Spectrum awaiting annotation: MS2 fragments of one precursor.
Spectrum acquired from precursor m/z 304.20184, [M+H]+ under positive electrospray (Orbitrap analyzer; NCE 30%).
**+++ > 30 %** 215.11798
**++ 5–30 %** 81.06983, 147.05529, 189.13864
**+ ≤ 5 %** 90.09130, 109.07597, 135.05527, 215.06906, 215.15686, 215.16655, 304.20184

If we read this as [M+H]+, the neutral should be 304.20184 - 1.0073 = 303.1946 Da.
Mass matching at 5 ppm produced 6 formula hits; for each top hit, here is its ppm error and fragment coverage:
C17H25N3O2 -0.4 ppm, 99%
C12H26ClN7 +2.4 ppm, 78%
C10H22FN9O +4.7 ppm, 89%
C17H25N3O2 explains the most fragment signal, so it is taken as the formula (-0.4 ppm, 7 rings plus double bonds).
Peak-by-peak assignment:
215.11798 C13H15N2O+, loss of C4H11NO
189.13864 C12H17N2+, loss of C5H9NO2
147.05529 C8H7N2O+, loss of C9H19NO
135.05527 C7H7N2O+, loss of C10H19NO
81.06983 C6H9+, loss of C11H17N3O2
Putative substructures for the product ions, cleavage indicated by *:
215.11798 *C(=O)Nc1ccccc1N1CC2CCC1C2
189.13864 *Nc1ccccc1N1CC2CCC1C2
147.05529 *CNC(=O)Nc1ccccc1*
135.05527 *NC(=O)Nc1ccccc1*
All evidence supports C17H25N3O2 with the connectivity CC(O)CCNC(=O)Nc1ccccc1N1CC2CCC1C2.
